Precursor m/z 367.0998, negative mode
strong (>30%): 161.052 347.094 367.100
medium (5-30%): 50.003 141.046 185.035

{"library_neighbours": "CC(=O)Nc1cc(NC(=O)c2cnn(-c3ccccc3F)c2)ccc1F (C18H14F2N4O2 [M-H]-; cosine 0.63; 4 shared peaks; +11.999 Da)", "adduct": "[M-H]-", "neutral_mass": "368.1085", "formula": "C19H14F2N4O2", "smiles": "C=CC(=O)Nc1cc(NC(=O)c2cnn(-c3ccccc3F)c2)ccc1F", "instrument": "Orbitrap ID-X", "collision_energy": "NCE 20%"}
